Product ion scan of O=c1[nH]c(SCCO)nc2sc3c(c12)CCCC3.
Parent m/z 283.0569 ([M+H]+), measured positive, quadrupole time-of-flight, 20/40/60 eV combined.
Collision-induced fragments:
283.057	1.00
265.047	0.45
222.004	0.30
206.062	0.29
239.031	0.23
178.033	0.18
237.015	0.15
205.044	0.12
91.055	0.10
135.027	0.09
150.037	0.09
Ion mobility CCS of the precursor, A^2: 159.9
